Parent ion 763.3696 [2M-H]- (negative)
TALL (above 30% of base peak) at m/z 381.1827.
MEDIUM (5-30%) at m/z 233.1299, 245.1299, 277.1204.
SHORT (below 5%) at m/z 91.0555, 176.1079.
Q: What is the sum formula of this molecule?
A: C22H26N2O4
Q: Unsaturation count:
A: 11
Q: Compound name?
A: 2-(1-{4-[(morpholin-4-yl)methyl]phenyl}-N-(2-phenylethyl)formamido)acetic acid
Q: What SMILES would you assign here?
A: O=C(O)CN(CCc1ccccc1)C(=O)c1ccc(CN2CCOCC2)cc1
Q: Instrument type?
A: Bruker timsTOF Pro 2
Q: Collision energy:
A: 20/40/60 eV combined
Q: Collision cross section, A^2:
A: 283.2
